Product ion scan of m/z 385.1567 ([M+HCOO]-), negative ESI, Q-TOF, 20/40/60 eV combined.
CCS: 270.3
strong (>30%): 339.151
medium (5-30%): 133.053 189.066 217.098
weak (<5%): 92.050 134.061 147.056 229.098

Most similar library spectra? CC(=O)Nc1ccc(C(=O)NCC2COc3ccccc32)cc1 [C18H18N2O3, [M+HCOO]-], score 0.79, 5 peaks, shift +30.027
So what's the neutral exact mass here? 340.1587
Formula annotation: C20H21FN2O2
For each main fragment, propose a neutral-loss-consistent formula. 339.151 C20H20FN2O2-, 217.098 C12H13N2O2-, 189.066 C10H9N2O2-, 133.053 C8H7NO-
Q: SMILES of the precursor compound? C(C)(=O)Nc1ccc(C(=O)N(CCc2cccc(F)c2)C2CC2)cc1
Proposed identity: N-cyclopropyl-4-acetamido-N-[2-(3-fluorophenyl)ethyl]benzamide
